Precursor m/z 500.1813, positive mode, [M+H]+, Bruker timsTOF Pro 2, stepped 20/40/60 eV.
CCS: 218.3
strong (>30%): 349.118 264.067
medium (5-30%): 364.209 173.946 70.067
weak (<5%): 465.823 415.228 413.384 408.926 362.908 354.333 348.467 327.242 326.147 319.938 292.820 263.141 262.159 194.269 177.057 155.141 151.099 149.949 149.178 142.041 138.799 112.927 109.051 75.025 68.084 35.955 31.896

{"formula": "C28H25N3O6", "groups": "amide; imide; benzene ring", "smiles": "CCN(CC(=O)Nc1ccc2c(c1)OCCO2)C(=O)c1ccc2c(c1)C(=O)N(Cc1ccccc1)C2=O"}
